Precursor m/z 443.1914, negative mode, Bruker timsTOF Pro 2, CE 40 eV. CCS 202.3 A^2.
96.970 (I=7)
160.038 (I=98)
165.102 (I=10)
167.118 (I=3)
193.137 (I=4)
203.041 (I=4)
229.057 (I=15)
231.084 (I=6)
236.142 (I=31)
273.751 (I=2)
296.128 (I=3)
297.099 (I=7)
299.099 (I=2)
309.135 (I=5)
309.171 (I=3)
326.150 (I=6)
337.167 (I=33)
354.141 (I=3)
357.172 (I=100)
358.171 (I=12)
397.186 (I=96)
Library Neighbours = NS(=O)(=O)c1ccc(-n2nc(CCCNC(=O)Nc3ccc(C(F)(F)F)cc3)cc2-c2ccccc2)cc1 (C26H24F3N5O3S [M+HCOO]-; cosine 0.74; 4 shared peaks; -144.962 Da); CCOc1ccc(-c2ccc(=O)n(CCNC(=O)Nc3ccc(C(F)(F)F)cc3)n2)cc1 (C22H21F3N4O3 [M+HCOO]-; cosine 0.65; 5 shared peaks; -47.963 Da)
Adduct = [M+HCOO]-
Candidate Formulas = C14H31N4O7P (+0.4 ppm), C19H25F3N4O2 (+0.6 ppm), C18H36Cl2N2OS (+1.6 ppm), C18H31N4O2PS (+6.7 ppm); 86 CHNOPSFCl formulas within 10 ppm
Formula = C19H25F3N4O2
Precursor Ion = C20H26F3N4O4-
Fragments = 397.186 C19H24F3N4O2-, 357.172 C19H22FN4O2-, 337.167 C19H21N4O2-, 309.171 C18H21N4O-, 165.102 C9H13N2O-, 160.038 C7H5F3N-
Neutral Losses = CH2O2 (formic acid from the adduct) to 397.186
Smiles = Cc1ncc(C(F)(F)F)cc1C(=O)N1CCN(C2(C(N)=O)CCCCC2)CC1
